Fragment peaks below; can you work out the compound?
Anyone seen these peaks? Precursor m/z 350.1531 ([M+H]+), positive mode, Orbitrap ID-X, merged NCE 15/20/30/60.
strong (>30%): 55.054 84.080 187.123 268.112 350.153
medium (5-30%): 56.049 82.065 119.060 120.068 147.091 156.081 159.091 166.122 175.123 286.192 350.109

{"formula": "C17H23N3O3S", "smiles": "CN1c2ccccc2N(C2CCN(C(=O)C3CCC3)CC2)S1(=O)=O"}
